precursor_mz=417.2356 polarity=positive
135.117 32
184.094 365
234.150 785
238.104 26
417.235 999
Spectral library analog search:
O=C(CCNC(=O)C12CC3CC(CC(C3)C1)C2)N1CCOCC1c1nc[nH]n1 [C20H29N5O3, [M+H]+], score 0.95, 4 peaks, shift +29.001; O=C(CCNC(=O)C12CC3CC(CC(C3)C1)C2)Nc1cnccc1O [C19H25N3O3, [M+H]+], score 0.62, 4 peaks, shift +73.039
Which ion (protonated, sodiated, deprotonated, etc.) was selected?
[M+H]+
What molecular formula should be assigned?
C24H30F2N2O2
Give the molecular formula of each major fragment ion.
234.150 C14H20NO2+, 184.094 C10H12F2N+, 135.117 C10H15+
Proposed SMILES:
O=C(CCNC(=O)C12CC3CC(CC(C3)C1)C2)N(Cc1c(F)cccc1F)C1CC1
Instrument:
Bruker timsTOF Pro 2
Energy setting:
20 eV
CCS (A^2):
203.2
